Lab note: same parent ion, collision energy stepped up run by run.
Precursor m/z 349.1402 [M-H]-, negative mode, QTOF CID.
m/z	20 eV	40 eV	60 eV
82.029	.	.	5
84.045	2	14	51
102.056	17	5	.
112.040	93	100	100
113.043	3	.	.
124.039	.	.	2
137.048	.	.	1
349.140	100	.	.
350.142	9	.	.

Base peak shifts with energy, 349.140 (C17H21N2O6-) first, then 112.040 (C5H6NO2-) at the top of the ramp.
1. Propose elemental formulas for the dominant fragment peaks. 112.040 C5H6NO2-; 102.056 C4H8NO2-; 84.045 C4H6NO-
2. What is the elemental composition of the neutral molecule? C17H22N2O6
3. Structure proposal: C1(C(=O)N(C)CCC(=O)O)CC(=O)N(c2cc(OC)cc(OC)c2)C1
4. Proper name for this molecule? 3-{1-[1-(3,5-dimethoxyphenyl)-5-oxopyrrolidin-3-yl]-N-methylformamido}propanoic acid
